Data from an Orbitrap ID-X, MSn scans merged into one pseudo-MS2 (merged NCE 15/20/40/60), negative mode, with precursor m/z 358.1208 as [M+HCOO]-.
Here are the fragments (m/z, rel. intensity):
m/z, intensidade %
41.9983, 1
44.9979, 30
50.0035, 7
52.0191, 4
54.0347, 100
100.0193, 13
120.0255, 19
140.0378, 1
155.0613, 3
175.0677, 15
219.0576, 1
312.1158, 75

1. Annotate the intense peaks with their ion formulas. 312.1158 C17H15FN3O2-, 175.0677 C10H8FN2-, 54.0347 C3H4N-, 52.0191 C3H2N-, 50.0035 C3N-
2. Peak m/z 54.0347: C3H4N-
3. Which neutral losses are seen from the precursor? CH2O2 (formic acid from the adduct) to 312.1158
4. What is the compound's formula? C17H16FN3O2
5. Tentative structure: Cn1nc(-c2ccc(F)cc2)cc1C(=O)NCCc1ccoc1
